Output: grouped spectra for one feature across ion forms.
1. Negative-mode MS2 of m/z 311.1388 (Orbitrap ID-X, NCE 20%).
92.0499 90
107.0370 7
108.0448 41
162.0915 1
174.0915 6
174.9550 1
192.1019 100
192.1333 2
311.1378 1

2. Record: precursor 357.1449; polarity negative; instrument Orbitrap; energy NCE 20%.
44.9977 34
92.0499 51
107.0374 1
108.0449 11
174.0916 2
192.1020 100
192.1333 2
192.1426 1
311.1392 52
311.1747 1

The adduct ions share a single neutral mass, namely 312.1461 from 311.1388 as [M-H]-; 312.1467 from 357.1449 as [M+HCOO]-.
Which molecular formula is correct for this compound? C18H20N2O3. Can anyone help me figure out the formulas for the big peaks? from the [M-H]- precursor, 192.1019 C11H14NO2-; 174.0915 C11H12NO-; 108.0448 C6H6NO-; 107.0370 C6H5NO-; 92.0499 C6H6N-. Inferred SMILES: O=C(Nc1ccccc1)Nc1ccccc1OCC1CCCO1.
